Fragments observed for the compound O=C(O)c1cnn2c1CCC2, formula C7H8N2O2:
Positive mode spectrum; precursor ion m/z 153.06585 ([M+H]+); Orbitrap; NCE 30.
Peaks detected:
```text
1) 153.06577 841 "C7H9N2O2+"
2) 135.05515 1000 "C7H7N2O+"
3) 125.07073 67 "C6H9N2O+"
4) 125.03439 175 "C5H5N2O2+"
5) 109.07579 277 "C6H9N2+"
6) 107.06013 341 "C6H7N2+"
7) 97.07574 155 "C5H9N2+"
8) 81.04443 220 "C4H5N2+"
9) 80.04914 217
```
